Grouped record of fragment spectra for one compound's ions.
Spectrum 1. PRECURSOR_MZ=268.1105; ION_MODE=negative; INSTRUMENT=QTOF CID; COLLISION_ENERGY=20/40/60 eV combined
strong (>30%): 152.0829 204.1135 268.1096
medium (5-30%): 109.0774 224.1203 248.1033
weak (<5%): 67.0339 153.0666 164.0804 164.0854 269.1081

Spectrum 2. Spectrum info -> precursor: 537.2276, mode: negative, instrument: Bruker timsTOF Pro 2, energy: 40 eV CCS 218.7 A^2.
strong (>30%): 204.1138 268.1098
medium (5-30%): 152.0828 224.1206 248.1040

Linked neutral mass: 269.1178 from 268.1105 as [M-H]-; 269.1174 from 537.2276 as [2M-H]-
Q: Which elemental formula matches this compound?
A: C12H16FN3O3
Q: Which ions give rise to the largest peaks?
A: from the [M-H]- precursor, 248.1033 C12H14N3O3-, 224.1203 C11H15FN3O-, 204.1135 C11H14N3O-, 152.0829 C7H10N3O-, 109.0774 C6H9N2-
Q: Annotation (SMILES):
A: CCCn1cc(C(=O)N2CCC(F)(C(=O)O)C2)cn1
Q: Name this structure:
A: 3-fluoro-1-(1-propyl-1H-pyrazole-4-carbonyl)pyrrolidine-3-carboxylic acid
